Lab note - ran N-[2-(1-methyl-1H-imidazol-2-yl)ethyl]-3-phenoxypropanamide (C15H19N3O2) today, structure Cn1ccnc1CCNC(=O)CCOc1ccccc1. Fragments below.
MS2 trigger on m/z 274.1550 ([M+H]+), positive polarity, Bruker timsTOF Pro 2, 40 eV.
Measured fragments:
Big peaks (> 30 %)	109.0764 [C6H9N2+]
Mid-size peaks (5–30 %)	97.0764 [C5H9N2+], 107.0494 [C7H7O+], 126.1029 [C6H12N3+]
Small peaks (≤ 5 %)	77.0388 [C6H5+], 79.0543 [C6H7+], 81.0450 [C4H5N2+], 96.0684 [C5H8N2+]
Ion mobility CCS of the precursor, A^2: 162.0
